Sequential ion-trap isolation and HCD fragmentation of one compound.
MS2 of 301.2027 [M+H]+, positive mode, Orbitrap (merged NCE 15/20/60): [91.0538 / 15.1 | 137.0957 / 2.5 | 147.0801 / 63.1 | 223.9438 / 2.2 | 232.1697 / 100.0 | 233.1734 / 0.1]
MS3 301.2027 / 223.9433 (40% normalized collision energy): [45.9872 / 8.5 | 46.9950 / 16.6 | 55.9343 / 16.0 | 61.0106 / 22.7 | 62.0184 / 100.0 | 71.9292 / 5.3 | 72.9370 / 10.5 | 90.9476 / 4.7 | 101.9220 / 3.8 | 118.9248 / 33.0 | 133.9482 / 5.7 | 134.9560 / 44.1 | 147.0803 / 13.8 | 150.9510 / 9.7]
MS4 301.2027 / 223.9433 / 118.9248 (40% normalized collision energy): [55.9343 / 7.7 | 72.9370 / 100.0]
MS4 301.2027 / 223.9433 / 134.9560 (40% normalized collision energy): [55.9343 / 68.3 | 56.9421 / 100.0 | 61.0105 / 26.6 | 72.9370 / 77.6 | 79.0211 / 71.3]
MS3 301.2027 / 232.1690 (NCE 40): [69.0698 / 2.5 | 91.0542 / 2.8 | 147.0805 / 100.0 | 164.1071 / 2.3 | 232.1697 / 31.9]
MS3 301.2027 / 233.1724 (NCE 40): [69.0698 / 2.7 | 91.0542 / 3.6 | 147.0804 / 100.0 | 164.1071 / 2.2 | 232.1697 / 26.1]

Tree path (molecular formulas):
C17H25N4O+, minus C2H3N3 gives C15H22NO+
- MolecularFormula: C17H24N4O
- Resolved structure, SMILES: CCCc1ccc(C(=O)NC(Cn2ccnn2)C(C)C)cc1
